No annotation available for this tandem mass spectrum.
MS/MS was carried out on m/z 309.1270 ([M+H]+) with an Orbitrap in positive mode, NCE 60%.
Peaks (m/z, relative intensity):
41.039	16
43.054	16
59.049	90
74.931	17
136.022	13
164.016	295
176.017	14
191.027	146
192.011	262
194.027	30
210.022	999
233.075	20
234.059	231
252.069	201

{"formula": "C15H20N2O3S", "smiles": "CCCn1ccc2sc(C)c(C(=O)NCCOC)c2c1=O", "name": "N-(2-METHOXYETHYL)-2-METHYL-4-OXO-5-PROPYL-4H,5H-THIENO[3,2-C]PYRIDINE-3-CARBOXAMIDE"}
